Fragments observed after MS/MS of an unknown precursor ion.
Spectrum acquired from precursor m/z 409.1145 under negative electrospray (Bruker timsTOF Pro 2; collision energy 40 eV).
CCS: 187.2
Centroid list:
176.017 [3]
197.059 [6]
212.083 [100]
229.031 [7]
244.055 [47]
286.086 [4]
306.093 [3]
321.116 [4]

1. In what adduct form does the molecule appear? [M-H]-
2. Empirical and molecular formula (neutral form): C21H19FN4O2S
3. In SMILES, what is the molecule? COc1ccc2c(C)cc3nnc(SC(C)C(=O)Nc4ccccc4F)n3c2c1
